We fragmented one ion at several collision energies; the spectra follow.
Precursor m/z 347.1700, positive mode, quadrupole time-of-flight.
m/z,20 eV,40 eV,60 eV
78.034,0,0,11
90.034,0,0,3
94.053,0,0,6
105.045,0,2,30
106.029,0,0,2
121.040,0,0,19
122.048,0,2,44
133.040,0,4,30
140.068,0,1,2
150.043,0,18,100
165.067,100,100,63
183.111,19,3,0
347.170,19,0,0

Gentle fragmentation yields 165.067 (C8H9N2O2+) as the main ion, while stronger fragmentation makes 150.043 (C7H6N2O2+) the main ion.
Q: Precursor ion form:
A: [M+H]+
Q: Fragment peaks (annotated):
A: 183.111 C7H14F3N2+; 165.067 C8H9N2O2+; 150.043 C7H6N2O2+; 133.040 C7H5N2O+; 122.048 C6H6N2O+; 121.040 C6H5N2O+; 105.045 C6H5N2+; 78.034 C5H4N+
Q: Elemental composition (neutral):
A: C15H21F3N4O2
Q: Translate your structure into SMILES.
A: COc1ccc(NC(=O)N2CCN(C(C)C(F)(F)F)CC2)c(C)n1
Q: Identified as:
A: N-(6-methoxy-2-methylpyridin-3-yl)-4-(1,1,1-trifluoropropan-2-yl)piperazine-1-carboxamide
